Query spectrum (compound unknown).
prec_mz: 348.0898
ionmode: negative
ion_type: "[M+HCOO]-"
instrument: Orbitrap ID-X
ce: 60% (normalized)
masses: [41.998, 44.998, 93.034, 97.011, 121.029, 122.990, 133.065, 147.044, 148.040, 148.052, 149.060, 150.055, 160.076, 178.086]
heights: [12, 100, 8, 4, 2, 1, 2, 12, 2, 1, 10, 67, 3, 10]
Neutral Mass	303.0929
Fragments	150.055 C8H8NO2-, 147.044 C9H7O2-, 41.998 CNO-
Formula	C16H17NO3S
Rdbe	9
Smiles	O=C(Cc1cccs1)NCC1(O)CCOc2ccccc21
